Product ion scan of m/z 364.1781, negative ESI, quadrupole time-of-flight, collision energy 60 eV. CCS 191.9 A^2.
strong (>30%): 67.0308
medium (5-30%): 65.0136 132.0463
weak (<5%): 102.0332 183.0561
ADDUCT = [M-H]-
FORMULA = C20H23N5O2
SMILES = O=C(NC1CC(Cn2cccn2)CC1O)c1ccccc1Cn1cccn1
